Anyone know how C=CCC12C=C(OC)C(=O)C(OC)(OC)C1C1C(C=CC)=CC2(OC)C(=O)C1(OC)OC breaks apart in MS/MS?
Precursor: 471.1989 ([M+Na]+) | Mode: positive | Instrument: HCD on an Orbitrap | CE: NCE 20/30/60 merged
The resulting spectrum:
(176.0444 22)
(186.0650 4)
(187.0730 5)
(201.0517 3)
(215.0680 4)
(216.0759 45)
(217.0836 39)
(247.0941 100)
(393.0767 2)
(471.1971 4)
